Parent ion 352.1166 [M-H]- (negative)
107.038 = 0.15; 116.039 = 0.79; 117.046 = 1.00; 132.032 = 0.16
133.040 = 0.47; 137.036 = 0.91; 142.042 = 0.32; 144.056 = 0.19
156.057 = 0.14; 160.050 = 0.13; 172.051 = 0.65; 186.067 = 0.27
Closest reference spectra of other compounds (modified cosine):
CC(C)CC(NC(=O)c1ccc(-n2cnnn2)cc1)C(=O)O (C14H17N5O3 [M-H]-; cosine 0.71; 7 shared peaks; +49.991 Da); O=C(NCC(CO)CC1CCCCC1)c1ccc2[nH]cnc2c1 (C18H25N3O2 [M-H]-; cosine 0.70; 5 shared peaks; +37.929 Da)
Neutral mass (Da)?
353.1236
Candidate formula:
C16H15N7O3
Which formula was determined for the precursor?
C16H14N7O3-
Note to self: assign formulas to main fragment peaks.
172.051 C9H6N3O-; 137.036 C6H5N2O2-; 133.040 C7H5N2O-; 117.046 C7H5N2-; 116.039 C7H4N2-
Top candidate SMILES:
O=C(NCCNc1ccccc1[N+](=O)[O-])c1cccc(-n2cnnn2)c1
Any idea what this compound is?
N-{2-[(2-nitrophenyl)amino]ethyl}-3-(1H-1,2,3,4-tetrazol-1-yl)benzamide
Instrument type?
Bruker timsTOF Pro 2
Which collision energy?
40 eV
Collision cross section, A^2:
185.7
